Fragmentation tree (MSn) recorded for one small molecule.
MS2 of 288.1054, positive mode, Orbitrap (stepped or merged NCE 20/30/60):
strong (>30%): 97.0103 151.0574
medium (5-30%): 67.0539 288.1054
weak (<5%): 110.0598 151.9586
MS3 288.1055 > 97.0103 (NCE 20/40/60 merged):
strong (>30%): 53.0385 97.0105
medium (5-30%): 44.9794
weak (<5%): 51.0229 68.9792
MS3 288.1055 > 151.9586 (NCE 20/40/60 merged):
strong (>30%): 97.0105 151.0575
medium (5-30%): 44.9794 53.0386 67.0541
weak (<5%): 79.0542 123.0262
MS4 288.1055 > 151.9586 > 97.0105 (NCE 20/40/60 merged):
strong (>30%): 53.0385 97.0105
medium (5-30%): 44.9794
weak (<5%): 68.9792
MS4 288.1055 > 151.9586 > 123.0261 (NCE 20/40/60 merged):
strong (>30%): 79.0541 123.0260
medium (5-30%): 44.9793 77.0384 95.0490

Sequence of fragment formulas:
C16H18NO2S+ -(C11H13NO2)-> C5H5S+
1. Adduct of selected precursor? [M+H-H2O]+
2. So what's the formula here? C16H19NO3S
3. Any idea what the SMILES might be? O=C(NCC(O)c1ccoc1)C1(c2cccs2)CCCC1
